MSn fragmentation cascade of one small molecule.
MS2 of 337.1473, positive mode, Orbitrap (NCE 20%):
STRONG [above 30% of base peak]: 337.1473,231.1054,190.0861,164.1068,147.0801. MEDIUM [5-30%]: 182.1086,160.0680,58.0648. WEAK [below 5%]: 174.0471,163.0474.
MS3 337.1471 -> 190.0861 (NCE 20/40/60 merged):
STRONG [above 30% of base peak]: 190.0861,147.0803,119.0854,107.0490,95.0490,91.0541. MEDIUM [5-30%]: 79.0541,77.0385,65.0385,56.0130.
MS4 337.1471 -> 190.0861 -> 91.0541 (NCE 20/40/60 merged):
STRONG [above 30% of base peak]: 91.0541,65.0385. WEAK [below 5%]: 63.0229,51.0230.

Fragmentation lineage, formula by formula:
C16H19F2N4O2+ -(C5H7F2N3)-> C11H12NO2+ -(C4H5NO2)-> C7H7+
Adduct	[M+H]+
Formula	C16H18F2N4O2
Smiles	CC1COc2ccccc2CN1C(=O)Nc1ccn(CC(F)F)n1
